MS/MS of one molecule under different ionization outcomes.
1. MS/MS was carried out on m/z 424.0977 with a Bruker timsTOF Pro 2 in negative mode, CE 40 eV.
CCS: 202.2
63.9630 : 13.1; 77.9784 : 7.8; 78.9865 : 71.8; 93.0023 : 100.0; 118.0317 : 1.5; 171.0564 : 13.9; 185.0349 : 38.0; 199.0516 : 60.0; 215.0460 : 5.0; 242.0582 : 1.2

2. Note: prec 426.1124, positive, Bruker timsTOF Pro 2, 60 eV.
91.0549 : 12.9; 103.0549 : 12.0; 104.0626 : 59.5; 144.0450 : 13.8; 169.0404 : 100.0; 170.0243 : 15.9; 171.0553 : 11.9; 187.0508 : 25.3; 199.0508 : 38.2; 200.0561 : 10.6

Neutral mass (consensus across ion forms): 425.1050 from 424.0977 as [M-H]-, 425.1051 from 426.1124 as [M+H]+
1. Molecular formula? C21H19N3O5S
2. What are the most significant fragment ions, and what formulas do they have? from the [M-H]- precursor, 199.0516 C11H7N2O2-, 185.0349 C10H5N2O2-, 171.0564 C10H7N2O-, 93.0023 C2H5O2S-, 78.9865 CH3O2S-
3. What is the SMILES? CS(=O)(=O)CC(NC(=O)Cn1cnc2c(oc3ccccc32)c1=O)c1ccccc1
